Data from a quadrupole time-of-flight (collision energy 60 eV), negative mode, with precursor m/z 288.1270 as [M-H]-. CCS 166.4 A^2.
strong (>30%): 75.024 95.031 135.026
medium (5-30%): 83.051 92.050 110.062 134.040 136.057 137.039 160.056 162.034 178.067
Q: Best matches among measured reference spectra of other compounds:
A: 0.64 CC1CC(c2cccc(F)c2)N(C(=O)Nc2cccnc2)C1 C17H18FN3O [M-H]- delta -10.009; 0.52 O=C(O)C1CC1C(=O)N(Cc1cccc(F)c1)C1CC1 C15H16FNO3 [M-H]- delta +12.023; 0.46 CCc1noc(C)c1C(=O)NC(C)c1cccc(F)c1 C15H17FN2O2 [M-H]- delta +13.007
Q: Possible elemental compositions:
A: C14H16FN5O (+1.3 ppm), C12H21FN3O2P (-4.4 ppm), C13H20FNO5 (+6.0 ppm), C9H19N7O2S (+7.5 ppm), C10H22ClF2N3O2 (-8.9 ppm); 22 CHNOPSFCl formulas within 10 ppm
Q: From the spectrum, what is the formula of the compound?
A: C14H16FN5O
Q: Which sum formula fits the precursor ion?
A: C14H15FN5O-
Q: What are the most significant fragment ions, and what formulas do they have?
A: 135.026 C8H4FO-, 95.031 C6H4F-, 75.024 C6H3-
Q: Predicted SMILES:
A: O=C(CCc1nn[nH]n1)N1CCCC1c1cccc(F)c1
